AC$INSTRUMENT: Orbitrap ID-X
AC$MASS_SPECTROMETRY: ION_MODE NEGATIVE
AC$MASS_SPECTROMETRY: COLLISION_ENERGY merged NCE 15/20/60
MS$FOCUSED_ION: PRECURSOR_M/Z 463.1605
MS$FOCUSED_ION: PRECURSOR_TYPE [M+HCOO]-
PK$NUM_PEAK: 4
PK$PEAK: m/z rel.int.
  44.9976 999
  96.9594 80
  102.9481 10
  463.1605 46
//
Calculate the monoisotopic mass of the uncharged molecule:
418.1628
Formula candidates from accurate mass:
C16H24F6N4S (-0.7 ppm), C22H26O8 (-1.1 ppm), C18H28ClFN4O2S (+4.2 ppm); 80 CHNOPSFCl formulas within 5 ppm
Provide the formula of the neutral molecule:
C22H26O8
Write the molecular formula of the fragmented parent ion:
C23H27O10-
What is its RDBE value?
10
To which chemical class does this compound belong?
Lignans, neolignans and related compounds > Aryltetralin lignans
functional_groups:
alcohol, methoxy, benzene ring
So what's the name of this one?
Picropodophyllol
Connectivity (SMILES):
COc1cc(C2c3cc4c(cc3C(O)C(CO)C2CO)OCO4)cc(OC)c1OC
